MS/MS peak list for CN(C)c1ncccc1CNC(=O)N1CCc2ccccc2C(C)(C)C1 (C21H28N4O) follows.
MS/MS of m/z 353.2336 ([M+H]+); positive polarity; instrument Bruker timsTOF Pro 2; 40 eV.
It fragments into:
large:
123.092 [C7H11N2+] 135.092 [C8H11N2+]
medium:
92.050 [C6H6N+] 117.070 [C9H9+] 178.098 [C9H12N3O+] 202.123 [C13H16NO+]
small:
146.097 [C10H12N+] 159.117 [C12H15+] 176.144 [C12H18N+]
Ion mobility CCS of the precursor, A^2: 186.7
